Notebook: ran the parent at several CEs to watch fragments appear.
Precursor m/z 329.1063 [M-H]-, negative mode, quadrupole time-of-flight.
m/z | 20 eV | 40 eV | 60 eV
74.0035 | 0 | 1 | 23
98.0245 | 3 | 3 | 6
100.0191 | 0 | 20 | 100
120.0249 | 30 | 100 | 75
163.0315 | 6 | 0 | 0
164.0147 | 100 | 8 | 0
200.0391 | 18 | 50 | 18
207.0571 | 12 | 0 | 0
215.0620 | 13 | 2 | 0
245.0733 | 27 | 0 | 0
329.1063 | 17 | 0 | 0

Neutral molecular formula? C16H15FN4O3
What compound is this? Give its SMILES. Cc1noc(C2C(C)OCCN2C(=O)c2ccc(F)c(C#N)c2)n1
